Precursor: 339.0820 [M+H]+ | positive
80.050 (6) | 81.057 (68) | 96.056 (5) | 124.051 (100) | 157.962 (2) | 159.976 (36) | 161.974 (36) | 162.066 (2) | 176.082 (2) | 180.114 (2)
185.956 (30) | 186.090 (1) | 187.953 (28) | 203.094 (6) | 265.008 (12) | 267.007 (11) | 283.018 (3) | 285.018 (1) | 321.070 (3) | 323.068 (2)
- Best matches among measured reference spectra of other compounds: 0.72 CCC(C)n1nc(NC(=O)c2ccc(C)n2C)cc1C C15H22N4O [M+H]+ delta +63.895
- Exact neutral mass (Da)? 338.0742
- Formula: C14H19BrN4O
- Main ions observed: 159.976 C5H7BrN+, 124.051 C5H6N3O+, 81.057 C5H7N+
- Write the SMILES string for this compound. CCC(C)n1nc(NC(=O)c2cc(Br)cn2C)cc1C
- Which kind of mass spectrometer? Bruker timsTOF Pro 2
- CE: 40 eV
- CCS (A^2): 176.2
